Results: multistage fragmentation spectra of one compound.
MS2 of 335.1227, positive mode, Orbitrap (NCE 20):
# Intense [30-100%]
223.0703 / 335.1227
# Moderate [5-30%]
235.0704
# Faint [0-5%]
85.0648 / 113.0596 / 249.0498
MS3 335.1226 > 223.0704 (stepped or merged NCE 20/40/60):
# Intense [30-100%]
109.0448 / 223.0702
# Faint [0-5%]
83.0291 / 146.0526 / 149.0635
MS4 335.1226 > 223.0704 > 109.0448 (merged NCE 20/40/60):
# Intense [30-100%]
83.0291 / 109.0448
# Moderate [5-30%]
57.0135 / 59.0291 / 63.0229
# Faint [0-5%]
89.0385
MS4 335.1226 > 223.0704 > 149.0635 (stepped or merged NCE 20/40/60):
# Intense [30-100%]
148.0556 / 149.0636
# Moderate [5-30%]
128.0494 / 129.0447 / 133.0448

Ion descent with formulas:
C17H20FN2O2S+ -(C6H8O2)-> C11H12FN2S+ -(C4H6N2S)-> C7H6F+
{"adduct": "[M+H]+", "formula": "C17H19FN2O2S", "smiles": "Cc1nc(NC(=O)C2CCCOC2)sc1Cc1ccc(F)cc1"}
